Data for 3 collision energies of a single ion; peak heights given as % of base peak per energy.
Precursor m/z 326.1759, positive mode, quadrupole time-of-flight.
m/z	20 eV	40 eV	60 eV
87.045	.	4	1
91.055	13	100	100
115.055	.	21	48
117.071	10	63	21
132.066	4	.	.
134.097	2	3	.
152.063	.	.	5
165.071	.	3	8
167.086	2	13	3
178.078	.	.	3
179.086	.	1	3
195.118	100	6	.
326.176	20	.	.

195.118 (C15H15+) dominates at low energy and 91.055 (C7H7+) at high energy.
Question: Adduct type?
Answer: [M+H]+
Question: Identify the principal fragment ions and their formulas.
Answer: 195.118 C15H15+, 167.086 C13H11+, 117.071 C9H9+, 115.055 C9H7+, 91.055 C7H7+
Question: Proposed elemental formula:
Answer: C20H23NO3
Question: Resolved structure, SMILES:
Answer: c1cccc(C(c2ccccc2)C(C)NC(=O)C2COCCO2)c1
Question: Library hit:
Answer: N-(1,1-diphenylpropan-2-yl)-1,4-dioxane-2-carboxamide
